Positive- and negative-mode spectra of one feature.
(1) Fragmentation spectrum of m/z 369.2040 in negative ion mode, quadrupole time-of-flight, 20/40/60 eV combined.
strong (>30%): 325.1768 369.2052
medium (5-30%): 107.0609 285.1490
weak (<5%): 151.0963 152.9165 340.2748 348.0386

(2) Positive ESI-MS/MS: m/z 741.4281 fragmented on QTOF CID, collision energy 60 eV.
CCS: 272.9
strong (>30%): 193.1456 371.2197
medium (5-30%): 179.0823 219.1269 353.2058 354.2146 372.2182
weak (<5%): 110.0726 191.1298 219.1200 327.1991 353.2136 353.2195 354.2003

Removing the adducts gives 370.2113 from 369.2040 as [M-H]-, 370.2104 from 741.4281 as [2M+H]+.
State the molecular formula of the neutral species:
C19H26N6O2
Write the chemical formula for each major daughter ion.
from the [M-H]- precursor, 325.1768 C17H21N6O-; 285.1490 C14H17N6O-; 107.0609 C6H7N2-
Structure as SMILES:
C(=O)(c1n[nH]c2c1CC(C)OC2C)N1CCC(c2nncn2C2CC2)CC1
